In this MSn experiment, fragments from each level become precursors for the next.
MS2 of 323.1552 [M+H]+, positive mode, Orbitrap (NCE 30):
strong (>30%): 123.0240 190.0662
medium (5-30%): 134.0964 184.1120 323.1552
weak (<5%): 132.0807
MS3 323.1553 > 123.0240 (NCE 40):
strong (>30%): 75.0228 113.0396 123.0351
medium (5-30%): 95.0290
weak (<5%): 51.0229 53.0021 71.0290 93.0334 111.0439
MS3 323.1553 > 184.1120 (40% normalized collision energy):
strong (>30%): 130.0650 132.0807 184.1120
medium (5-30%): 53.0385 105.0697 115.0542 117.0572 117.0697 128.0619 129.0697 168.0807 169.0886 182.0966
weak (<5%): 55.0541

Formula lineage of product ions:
C20H20FN2O+ -(C13H16N2)-> C7H4FO+
C20H20FN2O+ -(C7H6FNO)-> C13H14N+
formula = C20H19FN2O
smiles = c1cccc2c1CN(CC#CCNC(=O)c1cccc(F)c1)CC2
